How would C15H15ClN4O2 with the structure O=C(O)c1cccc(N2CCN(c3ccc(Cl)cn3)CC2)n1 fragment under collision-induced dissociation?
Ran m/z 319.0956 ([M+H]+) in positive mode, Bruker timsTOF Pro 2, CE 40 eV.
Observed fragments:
78.034 32
111.995 142
113.003 97
118.065 29
119.061 184
121.076 85
139.006 47
140.027 24
141.021 34
145.076 69
153.022 239
155.037 433
165.066 245
166.030 49
167.037 192
179.038 31
181.053 999
232.064 31
246.080 715
273.091 48
CCS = 168.4
